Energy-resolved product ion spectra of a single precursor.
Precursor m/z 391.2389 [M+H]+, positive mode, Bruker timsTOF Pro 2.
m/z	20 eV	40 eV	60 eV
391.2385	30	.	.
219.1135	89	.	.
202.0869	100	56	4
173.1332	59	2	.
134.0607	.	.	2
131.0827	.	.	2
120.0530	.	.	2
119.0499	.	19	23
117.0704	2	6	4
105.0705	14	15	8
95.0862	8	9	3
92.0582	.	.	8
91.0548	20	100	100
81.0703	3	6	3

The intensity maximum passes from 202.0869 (C12H12NO2+) at low energy to 91.0548 (C7H7+) at high energy.
Fragments: 219.1135 C12H15N2O2+; 202.0869 C12H12NO2+; 173.1332 C13H17+; 119.0499 C8H7O+; 105.0705 C8H9+; 91.0548 C7H7+
Formula: C25H30N2O2
Smiles: O=C(NC(c1ccccc1)C1CCCCC1)c1cccc(CN2CCCC2=O)c1
Name: N-[cyclohexyl(phenyl)methyl]-3-[(2-oxopyrrolidin-1-yl)methyl]benzamide
